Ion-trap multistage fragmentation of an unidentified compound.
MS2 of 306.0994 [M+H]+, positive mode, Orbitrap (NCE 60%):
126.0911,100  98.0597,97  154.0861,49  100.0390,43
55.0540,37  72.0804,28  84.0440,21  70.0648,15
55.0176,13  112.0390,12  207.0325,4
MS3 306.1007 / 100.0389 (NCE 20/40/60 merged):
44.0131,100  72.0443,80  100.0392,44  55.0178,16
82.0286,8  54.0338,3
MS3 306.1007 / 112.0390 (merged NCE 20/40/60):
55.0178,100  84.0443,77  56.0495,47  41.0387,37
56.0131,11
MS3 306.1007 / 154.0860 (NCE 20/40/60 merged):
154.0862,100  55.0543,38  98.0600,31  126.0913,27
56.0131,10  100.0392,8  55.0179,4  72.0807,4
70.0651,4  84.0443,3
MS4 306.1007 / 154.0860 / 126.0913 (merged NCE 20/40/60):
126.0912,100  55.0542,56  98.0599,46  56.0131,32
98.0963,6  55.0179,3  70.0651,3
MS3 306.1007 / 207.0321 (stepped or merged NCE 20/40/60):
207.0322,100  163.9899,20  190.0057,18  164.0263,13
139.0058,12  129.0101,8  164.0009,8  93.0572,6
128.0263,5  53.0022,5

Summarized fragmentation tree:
C15H17ClN3O2+, minus C5H9NO gives C10H8ClN2O+
- What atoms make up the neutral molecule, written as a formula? C15H16ClN3O2
- Give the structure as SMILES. O=C(CCc1nc(-c2ccc(Cl)cc2)no1)N1CCCC1
